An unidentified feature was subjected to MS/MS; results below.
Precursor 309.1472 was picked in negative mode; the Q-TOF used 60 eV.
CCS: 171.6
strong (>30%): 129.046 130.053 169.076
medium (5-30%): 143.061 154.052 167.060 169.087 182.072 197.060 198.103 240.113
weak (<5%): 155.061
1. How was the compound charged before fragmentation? [M-H]-
2. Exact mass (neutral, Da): 310.1542
3. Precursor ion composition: C16H17N6O-
4. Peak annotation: 198.103 C12H12N3-, 182.072 C11H8N3-, 143.061 C9H7N2-, 130.053 C8H6N2-, 129.046 C8H5N2-
5. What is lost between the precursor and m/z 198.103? C4H5N3O
6. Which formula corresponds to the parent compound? C16H18N6O
7. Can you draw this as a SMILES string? N1(C(=O)Cc2ccc3[nH]ncc3c2)CCCC1Cn1ccnn1
